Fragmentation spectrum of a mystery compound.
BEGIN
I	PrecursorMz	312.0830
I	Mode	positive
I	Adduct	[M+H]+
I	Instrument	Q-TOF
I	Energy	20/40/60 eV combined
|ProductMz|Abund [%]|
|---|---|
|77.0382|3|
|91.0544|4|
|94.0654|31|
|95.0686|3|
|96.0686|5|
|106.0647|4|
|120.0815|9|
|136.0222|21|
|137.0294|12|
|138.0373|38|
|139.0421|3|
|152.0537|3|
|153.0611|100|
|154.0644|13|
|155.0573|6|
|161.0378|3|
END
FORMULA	C13H17N3O2S2
SMILES	CCn1cc(S(=O)(=O)N(C)c2ccccc2SC)cn1
